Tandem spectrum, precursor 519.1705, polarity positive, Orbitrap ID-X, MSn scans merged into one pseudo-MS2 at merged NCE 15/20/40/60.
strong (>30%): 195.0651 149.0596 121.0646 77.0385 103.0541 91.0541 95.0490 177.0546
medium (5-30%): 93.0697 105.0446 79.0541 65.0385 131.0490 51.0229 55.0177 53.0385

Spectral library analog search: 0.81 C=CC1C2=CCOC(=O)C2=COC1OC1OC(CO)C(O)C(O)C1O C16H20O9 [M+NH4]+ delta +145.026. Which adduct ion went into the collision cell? [M+H]+. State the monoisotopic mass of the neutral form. 518.1636. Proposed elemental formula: C22H30O14. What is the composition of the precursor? C22H31O14+. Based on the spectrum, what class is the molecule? Organic oxygen compounds / Organooxygen compounds. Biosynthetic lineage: Terpenoids; Monoterpenoids. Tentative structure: C(OC1OC(CO)C(O)C(O)C1O)C1OC(OC2OC=C3C(=O)OCC=C3C2C=C)C(O)C(O)C1O. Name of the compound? 6'-O-beta-D-Glucosylgentiopicroside.
